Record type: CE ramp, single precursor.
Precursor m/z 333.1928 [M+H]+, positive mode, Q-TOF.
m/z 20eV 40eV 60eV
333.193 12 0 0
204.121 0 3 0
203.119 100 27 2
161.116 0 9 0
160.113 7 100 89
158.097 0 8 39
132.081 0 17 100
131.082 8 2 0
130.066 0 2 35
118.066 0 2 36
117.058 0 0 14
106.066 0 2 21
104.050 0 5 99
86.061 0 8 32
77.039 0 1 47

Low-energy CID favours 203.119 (C12H15N2O+), whereas high-energy CID favours 132.081 (C9H10N+).
FORMULA: C17H24N4O3
SMILES: NC(=O)C1CN(C(=O)NC2CCCN(c3ccccc3)C2)CCO1
